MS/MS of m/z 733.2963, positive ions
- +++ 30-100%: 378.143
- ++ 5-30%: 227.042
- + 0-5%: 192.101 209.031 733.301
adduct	[2M+Na]+
formula	C19H21N3O4
fragments	378.143 C19H21N3NaO4+
smiles	O=C(O)C1CC2CCCCC2N1C(=O)Cn1ncc2ccccc2c1=O
instrument	Bruker timsTOF Pro 2
collision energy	20/40/60 eV combined
ccs	250.2
